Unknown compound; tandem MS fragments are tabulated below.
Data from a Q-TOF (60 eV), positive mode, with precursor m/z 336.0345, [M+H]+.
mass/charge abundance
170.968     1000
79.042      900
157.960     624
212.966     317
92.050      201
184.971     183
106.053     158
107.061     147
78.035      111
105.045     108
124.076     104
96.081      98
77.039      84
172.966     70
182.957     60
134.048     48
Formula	C14H14BrN3O2
Name	N-[(3-bromopyridin-4-yl)methyl]-4,5,6,7-tetrahydro-1,2-benzoxazole-3-carboxamide
Smiles	O=C(NCc1ccncc1Br)c1noc2c1CCCC2
